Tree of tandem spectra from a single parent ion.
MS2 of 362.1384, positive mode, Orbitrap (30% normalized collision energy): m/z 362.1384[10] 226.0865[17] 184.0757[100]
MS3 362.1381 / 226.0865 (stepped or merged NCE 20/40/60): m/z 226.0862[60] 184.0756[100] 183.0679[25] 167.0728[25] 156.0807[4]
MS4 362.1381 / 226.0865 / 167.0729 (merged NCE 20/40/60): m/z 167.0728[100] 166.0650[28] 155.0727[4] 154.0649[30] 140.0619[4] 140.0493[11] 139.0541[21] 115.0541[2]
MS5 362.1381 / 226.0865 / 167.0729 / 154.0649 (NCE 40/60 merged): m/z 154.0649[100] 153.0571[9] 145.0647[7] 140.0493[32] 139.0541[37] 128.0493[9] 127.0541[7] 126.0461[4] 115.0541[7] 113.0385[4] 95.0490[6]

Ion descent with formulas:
C22H20NO4+, minus C8H8O2 gives C14H12NO2+, minus C2H3O2 gives C12H9N+, minus CH gives C11H8N+
{"adduct": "[M+H]+", "formula": "C22H19NO4", "class": "Diphenylmethanes", "name": "bisacodyl", "smiles": "CC(=O)Oc1ccc(C(c2ccc(OC(C)=O)cc2)c2ccccn2)cc1"}
